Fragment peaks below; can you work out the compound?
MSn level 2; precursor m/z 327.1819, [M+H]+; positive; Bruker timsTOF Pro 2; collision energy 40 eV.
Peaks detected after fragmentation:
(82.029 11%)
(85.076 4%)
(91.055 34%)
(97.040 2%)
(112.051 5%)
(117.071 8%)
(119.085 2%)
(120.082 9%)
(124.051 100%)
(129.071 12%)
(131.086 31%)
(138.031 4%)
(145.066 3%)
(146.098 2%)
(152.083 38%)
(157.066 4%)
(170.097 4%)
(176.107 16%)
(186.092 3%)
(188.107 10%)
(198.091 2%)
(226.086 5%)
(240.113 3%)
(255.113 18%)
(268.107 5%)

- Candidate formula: C18H22N4O2
- Molecule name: 4-{[(6-ethoxypyrimidin-4-yl)amino]methyl}-1-methyl-5-phenylpyrrolidin-2-one
- Enter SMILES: CCOc1cc(NCC2CC(=O)N(C)C2c2ccccc2)ncn1
